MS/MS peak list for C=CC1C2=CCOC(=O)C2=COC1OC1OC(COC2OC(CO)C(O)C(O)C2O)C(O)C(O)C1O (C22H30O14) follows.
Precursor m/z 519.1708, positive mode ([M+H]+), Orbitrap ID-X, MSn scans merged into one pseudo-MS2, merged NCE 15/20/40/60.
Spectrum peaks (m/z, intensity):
m/z           Abundance [%] Ion
77.038        51            C6H5+
91.054        36            C7H7+
95.049        34            C6H7O+
103.054       40            C8H7+
121.065       55            C8H9O+
149.060       65            C9H9O2+
177.055       33            C10H9O3+
195.065       100           C10H11O4+
